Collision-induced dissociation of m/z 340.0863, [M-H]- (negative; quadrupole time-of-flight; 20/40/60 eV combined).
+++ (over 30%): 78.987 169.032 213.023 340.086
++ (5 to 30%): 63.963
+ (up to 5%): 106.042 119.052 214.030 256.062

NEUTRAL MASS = 341.0933
PRECURSOR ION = C15H18NO6S-
FRAGMENTS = 169.032 C8H9O2S-; 78.987 CH3O2S-; 63.963 O2S-
FORMULA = C15H19NO6S
RDBE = 7
GROUPS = carboxylic acid; amide; benzene ring; morpholine
SMILES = C(=O)(O)CC1CN(C(=O)c2ccc(C)c(S(C)(=O)=O)c2)CCO1
NAME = 2-[4-(3-methanesulfonyl-4-methylbenzoyl)morpholin-2-yl]acetic acid
